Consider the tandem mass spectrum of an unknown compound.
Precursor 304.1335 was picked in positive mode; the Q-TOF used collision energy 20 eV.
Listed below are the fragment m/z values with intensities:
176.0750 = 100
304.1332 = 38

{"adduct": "[M+H]+", "neutral_mass": "303.1253", "precursor_ion": "C12H22N3O4S+", "fragments": "176.0750 C7H14NO2S+", "formula": "C12H21N3O4S", "smiles": "CCN(CC(=O)N1CCNC(=O)C1)C1CCS(=O)(=O)C1"}
